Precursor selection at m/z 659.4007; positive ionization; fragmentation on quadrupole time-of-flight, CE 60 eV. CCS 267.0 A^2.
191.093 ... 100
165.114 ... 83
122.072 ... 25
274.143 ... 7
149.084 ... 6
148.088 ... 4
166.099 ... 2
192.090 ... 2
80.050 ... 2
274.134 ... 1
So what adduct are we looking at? [2M+H]+. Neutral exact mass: 329.1964. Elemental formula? C16H23N7O. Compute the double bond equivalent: 9. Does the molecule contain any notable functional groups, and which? urea; piperazine; pyrazole; pyrimidine. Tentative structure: CC(C)(C)n1cc(NC(=O)N2CCN(c3ncccn3)CC2)cn1.
